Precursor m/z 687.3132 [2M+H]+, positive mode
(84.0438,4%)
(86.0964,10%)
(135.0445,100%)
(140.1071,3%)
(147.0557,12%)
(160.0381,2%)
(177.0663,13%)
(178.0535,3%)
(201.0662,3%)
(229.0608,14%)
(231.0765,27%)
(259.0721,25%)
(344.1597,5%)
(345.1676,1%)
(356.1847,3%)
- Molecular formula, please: C18H21N3O4
- Marker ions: 135.0445 = methylenedioxybenzyl or methoxybenzoyl
- Rings/DBs: 10
- Resolved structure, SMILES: CC(C)CN1CC(c2nc(Cc3ccc4c(c3)OCO4)no2)CC1=O
- Instrument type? Bruker timsTOF Pro 2
- Which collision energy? 60 eV
- Collision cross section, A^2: 246.3
